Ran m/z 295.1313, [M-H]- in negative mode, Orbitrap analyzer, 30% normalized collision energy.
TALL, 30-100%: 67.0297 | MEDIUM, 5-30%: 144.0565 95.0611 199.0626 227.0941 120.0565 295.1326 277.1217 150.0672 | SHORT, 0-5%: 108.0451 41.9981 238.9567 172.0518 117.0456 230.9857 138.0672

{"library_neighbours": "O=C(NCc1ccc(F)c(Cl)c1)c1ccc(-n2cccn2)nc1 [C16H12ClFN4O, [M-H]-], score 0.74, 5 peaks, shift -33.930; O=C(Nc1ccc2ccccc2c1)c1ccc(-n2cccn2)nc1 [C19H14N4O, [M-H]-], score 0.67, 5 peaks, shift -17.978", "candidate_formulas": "C15H16N6O (+0.1 ppm), C7H17F5N6O (+0.6 ppm), C17H19F3O (-0.8 ppm), C14H20N2O5 (+4.6 ppm); 17 CHNOPSFCl formulas within 5 ppm", "formula": "C15H16N6O", "smiles": "C(=O)(NCc1cccnc1-n1ccnc1)c1cc(CC)[nH]n1"}
